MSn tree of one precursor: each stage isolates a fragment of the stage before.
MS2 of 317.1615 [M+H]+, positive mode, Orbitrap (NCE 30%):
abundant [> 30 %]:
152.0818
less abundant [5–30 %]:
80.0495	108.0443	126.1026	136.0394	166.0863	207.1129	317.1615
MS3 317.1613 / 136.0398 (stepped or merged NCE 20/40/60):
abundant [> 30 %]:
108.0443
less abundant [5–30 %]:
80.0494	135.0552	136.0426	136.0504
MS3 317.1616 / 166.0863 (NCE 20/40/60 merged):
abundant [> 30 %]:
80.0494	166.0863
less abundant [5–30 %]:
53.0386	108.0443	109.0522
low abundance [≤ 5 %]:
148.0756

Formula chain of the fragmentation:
C16H21N4O3+, minus C9H15N3O gives C7H6NO2+
C16H21N4O3+, minus C7H9N3O gives C9H12NO2+
Question: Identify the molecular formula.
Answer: C16H20N4O3
Question: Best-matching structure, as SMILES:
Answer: CCc1nn(C)cc1NC(=O)Nc1ccc2c(c1)OC(C)(C)O2
